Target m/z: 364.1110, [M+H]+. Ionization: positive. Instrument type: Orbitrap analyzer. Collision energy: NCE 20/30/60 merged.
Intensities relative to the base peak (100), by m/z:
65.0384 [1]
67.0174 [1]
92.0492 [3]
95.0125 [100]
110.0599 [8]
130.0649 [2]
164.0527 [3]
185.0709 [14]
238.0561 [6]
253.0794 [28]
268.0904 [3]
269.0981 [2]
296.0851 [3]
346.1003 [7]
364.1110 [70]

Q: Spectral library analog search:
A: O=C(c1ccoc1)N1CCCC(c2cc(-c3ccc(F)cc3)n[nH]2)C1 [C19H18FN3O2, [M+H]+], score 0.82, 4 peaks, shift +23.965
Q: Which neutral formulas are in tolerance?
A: C20H17N3O2S (-1.2 ppm), C18H11F2N7 (-1.9 ppm), C12H16ClF2N7O2 (+4.2 ppm), C14H22ClN3O4S (+4.9 ppm); 53 CHNOPSFCl formulas within 5 ppm
Q: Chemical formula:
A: C20H17N3O2S
Q: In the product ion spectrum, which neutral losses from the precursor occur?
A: H2O (water) to 346.1003
Q: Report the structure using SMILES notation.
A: CCc1ccc2nc(N(Cc3ccccn3)C(=O)c3ccco3)sc2c1
